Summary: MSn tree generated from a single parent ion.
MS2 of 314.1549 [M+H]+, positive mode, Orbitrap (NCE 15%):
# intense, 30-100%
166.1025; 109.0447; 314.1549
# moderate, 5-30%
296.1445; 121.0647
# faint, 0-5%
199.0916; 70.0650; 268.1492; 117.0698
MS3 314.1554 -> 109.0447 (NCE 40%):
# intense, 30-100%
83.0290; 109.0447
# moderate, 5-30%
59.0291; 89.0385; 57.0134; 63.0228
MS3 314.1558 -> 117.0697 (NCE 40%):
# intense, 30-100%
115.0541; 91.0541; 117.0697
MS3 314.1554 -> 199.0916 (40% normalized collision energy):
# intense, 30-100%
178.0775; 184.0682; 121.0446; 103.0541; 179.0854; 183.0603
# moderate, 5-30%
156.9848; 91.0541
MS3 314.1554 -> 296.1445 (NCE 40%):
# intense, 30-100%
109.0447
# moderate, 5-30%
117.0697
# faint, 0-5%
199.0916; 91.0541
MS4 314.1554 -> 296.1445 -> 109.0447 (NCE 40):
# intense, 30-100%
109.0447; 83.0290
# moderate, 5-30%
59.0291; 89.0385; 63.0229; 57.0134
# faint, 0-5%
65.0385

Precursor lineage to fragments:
C19H21FNO2+ -(C12H15NO2)-> C7H6F+
C19H21FNO2+ -(C10H12FNO2)-> C9H9+
C19H21FNO2+ -(H2O)-> C19H19FNO+ -(C12H13NO)-> C7H6F+
{"formula": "C19H20FNO2", "smiles": "O=C(C(CO)c1ccccc1)N(Cc1ccccc1F)C1CC1"}
